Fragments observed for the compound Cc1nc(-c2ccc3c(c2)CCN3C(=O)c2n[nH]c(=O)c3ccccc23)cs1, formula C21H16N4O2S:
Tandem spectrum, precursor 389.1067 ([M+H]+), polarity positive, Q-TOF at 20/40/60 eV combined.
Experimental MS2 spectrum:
+++ (over 30%): 145.040 [C8H5N2O+],216.072 [C12H12N2S+],217.080 [C12H13N2S+],389.107 [C21H17N4O2S+]
++ (5 to 30%): 90.034,117.045 [C7H5N2+],130.066 [C9H8N+],173.035 [C9H5N2O2+],174.038 [C10H8NS+],175.045 [C10H9NS+],176.053 [C10H10NS+],215.065 [C12H11N2S+]
+ (up to 5%): 132.082,143.074,147.027
CCS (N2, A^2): 202.7
